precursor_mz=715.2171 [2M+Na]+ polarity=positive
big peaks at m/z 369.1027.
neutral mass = 346.1140
formula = C15H17F3N2O4
instrument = Bruker timsTOF Pro 2
collision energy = 40 eV
ccs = 260.7
